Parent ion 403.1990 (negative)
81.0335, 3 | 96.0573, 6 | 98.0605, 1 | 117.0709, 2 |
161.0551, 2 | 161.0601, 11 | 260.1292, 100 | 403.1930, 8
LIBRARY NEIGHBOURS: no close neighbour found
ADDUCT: [M+HCOO]-
CANDIDATE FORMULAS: C10H28FN8O3P (+0.5 ppm), C18H34Cl2F2 (+0.7 ppm), C19H26N4O3 (+0.9 ppm), C15H30F3N2O2P (+3.1 ppm), C17H23FN8 (-6.1 ppm); 45 CHNOPSFCl formulas within 10 ppm
FORMULA: C19H26N4O3
FRAGMENTS: 260.1292 C15H18NO3-, 161.0601 C10H9O2-, 96.0573 C4H6N3-
NAME: 1-{3-hydroxy-3-[(4-methyl-4H-1,2,4-triazol-3-yl)methyl]piperidin-1-yl}-2-[3-(methoxymethyl)phenyl]ethan-1-one
SMILES: COCc1cccc(CC(=O)N2CCCC(O)(Cc3nncn3C)C2)c1
INSTRUMENT: Bruker timsTOF Pro 2
COLLISION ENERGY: 20/40/60 eV combined
CCS: 194.5
